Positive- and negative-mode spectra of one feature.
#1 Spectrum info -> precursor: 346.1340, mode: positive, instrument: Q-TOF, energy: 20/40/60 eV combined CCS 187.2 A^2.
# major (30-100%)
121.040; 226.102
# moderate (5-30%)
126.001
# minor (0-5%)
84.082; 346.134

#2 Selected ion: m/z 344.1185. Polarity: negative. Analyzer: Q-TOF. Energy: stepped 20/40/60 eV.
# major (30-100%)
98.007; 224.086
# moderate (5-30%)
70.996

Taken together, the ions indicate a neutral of 345.1267 from 346.1340 as [M+H]+, 345.1258 from 344.1185 as [M-H]-.
1. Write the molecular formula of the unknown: C16H19N5O2S
2. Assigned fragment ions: from the [M+H]+ precursor, 226.102 C10H16N3OS+, 126.001 C5H4NOS+, 121.040 C6H5N2O+, 84.082 C5H10N+
3. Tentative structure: Cc1ncsc1C(=O)NC1CCN(C(=O)Nc2ccncc2)CC1
4. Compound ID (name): 4-(4-methyl-1,3-thiazole-5-amido)-N-(pyridin-4-yl)piperidine-1-carboxamide
